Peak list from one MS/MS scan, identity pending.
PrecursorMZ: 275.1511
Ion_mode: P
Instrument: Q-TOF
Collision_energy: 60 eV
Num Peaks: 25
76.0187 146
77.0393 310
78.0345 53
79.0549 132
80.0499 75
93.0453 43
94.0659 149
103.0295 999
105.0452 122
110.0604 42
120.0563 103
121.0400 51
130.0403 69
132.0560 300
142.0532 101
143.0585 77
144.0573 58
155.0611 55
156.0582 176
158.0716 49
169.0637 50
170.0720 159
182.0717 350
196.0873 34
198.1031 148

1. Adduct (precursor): [M+H]+
2. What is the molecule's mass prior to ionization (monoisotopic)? 274.1430
3. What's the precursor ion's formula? C14H19N4O2+
4. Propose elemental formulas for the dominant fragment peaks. 198.1031 C12H12N3+, 182.0717 C11H8N3+, 170.0720 C10H8N3+, 156.0582 C9H6N3+, 132.0560 C7H6N3+, 103.0295 C6H3N2+, 94.0659 C6H8N+, 77.0393 C6H5+
5. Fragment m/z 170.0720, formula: C10H8N3+
6. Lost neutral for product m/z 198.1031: C2H7NO2
7. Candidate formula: C14H18N4O2
8. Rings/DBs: 8
9. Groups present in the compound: amide, alcohol, aniline nitrogen, nitrile, pyridine, piperidine
10. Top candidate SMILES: CNC(=O)CC1(O)CCCN(c2cccc(C#N)n2)C1
11. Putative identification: 2-[1-(6-cyanopyridin-2-yl)-3-hydroxypiperidin-3-yl]-N-methylacetamide
